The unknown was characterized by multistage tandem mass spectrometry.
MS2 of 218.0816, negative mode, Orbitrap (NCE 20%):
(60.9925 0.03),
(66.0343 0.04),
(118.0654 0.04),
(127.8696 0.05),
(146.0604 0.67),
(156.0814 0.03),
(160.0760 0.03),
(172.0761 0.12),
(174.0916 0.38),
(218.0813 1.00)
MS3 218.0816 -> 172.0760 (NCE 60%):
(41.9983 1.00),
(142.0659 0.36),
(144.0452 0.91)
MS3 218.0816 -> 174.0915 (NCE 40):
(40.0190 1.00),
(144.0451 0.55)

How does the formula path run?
C12H12NO3- -(CH2O2)-> C11H10NO-
C12H12NO3- -(CO2)-> C11H12NO-
Q: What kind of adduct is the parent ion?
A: [M-H]-
Q: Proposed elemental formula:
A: C12H13NO3
Q: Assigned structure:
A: O=C(O)C1CCCN1C(=O)c1ccccc1
